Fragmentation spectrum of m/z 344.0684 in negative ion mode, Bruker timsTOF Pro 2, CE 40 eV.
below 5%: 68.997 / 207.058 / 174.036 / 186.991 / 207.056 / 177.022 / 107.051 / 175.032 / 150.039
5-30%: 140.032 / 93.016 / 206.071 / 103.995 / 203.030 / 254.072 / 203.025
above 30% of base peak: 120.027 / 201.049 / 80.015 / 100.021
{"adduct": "[M-H]-", "neutral_mass": "345.0759", "formula": "C14H14F3N3O2S", "smiles": "O=C(CS(=O)Cc1ccc(-n2cccn2)cc1)NCC(F)(F)F"}
